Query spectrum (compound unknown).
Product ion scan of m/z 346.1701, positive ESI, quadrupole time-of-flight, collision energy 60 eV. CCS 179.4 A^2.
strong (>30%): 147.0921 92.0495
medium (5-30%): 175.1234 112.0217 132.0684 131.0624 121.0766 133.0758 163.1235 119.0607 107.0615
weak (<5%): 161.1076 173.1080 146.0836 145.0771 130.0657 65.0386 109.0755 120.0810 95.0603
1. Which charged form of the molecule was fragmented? [M+H]+
2. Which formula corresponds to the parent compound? C17H23N5OS
3. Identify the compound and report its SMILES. CC(NC(=O)NCc1cccnc1N1CCCCC1)c1nccs1
